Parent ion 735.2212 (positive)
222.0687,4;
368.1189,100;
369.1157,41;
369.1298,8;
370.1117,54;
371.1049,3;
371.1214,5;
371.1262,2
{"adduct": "[2M+H]+", "formula": "C20H18ClN3O2", "smiles": "c1cc(Cl)cc(C2CCCN2C(=O)Cn2ncc(=O)c3ccccc32)c1", "instrument": "Bruker timsTOF Pro 2", "collision_energy": "stepped 20/40/60 eV", "ccs": "268.1"}
